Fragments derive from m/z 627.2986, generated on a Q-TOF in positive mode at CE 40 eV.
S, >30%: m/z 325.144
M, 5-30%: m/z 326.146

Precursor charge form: [2M+Na]+. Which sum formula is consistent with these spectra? C16H19FN4O. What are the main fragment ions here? 325.144 C16H19FN4NaO+.
